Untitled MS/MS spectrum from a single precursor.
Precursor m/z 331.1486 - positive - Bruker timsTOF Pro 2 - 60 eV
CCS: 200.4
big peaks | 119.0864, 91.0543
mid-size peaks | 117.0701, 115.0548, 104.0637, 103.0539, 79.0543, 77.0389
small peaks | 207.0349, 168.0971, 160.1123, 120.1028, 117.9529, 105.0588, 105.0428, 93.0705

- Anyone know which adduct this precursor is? [M+H]+
- Calc. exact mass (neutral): 330.1402
- Determine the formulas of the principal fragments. 119.0864 C9H11+, 117.0701 C9H9+, 115.0548 C9H7+, 104.0637 C8H8+, 103.0539 C8H7+, 91.0543 C7H7+, 79.0543 C6H7+, 77.0389 C6H5+
- Diagnostic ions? 91.0543 = benzyl/tropylium, 77.0389 = phenyl
- Molecular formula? C18H22N2O2S
- Rings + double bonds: 9
- Translate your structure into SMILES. Cc1ccc(CNc2cccc(S(=O)(=O)NC3CC3)c2)cc1C
